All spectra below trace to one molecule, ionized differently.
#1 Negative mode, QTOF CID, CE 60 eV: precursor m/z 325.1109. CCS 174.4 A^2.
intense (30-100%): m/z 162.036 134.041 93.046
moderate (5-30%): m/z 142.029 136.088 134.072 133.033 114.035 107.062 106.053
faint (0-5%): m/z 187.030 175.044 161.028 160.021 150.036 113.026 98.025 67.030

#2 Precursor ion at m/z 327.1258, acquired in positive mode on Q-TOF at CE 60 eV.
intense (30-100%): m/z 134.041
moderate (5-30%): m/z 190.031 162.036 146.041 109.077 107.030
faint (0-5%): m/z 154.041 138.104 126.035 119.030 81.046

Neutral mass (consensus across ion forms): 326.1182 from 325.1109 as [M-H]-, 326.1185 from 327.1258 as [M+H]+
Question: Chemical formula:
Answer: C17H15FN4O2
Question: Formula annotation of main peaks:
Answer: from the [M-H]- precursor, 162.036 C9H5FNO-, 136.088 C7H10N3-, 134.041 C8H5FN-, 107.062 C6H7N2-, 93.046 C5H5N2-
Question: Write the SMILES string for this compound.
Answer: O=C(c1cc2cc(F)ccc2nc1O)N1CCC(c2ncc[nH]2)C1
